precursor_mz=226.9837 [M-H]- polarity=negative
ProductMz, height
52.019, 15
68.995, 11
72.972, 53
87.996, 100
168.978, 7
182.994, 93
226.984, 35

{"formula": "C6H4ClF3N2O2", "groups": "carboxylic acid; pyrazole; trifluoromethyl; aryl chloride", "smiles": "O=C(O)Cn1cc(Cl)c(C(F)(F)F)n1", "instrument": "Orbitrap ID-X, MSn scans merged into one pseudo-MS2", "collision_energy": "NCE 15/20/40/60 merged"}
